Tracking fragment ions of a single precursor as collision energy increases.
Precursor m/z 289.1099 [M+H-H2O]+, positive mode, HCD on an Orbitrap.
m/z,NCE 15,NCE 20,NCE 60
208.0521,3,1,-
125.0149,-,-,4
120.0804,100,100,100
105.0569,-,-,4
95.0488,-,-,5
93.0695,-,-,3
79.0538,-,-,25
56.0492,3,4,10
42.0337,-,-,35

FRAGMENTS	120.0804 C8H10N+; 79.0538 C6H7+; 42.0337 C2H4N+
FORMULA	C16H19ClN2O2
SMILES	Cn1cccc1C(O)CCNC(=O)Cc1ccccc1Cl
